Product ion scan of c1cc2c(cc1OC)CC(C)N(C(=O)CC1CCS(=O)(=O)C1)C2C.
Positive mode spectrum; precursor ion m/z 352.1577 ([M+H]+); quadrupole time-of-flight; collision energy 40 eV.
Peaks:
strong, >30%: 133.0324 149.0969 161.0275 175.1126 192.1392 258.1498
medium, 5-30%: 121.0655 147.0808 160.0891 244.1341 272.1657
weak, <5%: 69.0709 84.0452 91.0549 119.0865 143.0868 146.0732 159.0820 174.1020 286.1811
Ion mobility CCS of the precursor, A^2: 183.3
